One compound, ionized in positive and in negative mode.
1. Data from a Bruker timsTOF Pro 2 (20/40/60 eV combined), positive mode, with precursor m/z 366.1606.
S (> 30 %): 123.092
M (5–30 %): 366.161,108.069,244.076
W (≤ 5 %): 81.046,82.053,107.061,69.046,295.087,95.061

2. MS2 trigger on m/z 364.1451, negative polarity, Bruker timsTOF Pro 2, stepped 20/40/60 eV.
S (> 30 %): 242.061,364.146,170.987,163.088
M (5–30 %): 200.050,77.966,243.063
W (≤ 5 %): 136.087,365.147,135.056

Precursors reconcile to 365.1533 from 366.1606 as [M+H]+; 365.1524 from 364.1451 as [M-H]-.
1. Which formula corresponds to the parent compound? C16H23N5O3S
2. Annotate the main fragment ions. from the [M+H]+ precursor, 244.076 C9H14N3O3S+; 123.092 C7H11N2+; 108.069 C6H8N2+; 82.053 C4H6N2+; 81.046 C4H5N2+
3. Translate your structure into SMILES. CC(C)C(NS(=O)(=O)c1c[nH]c(C(=O)N2CCCC2)c1)c1ncc[nH]1
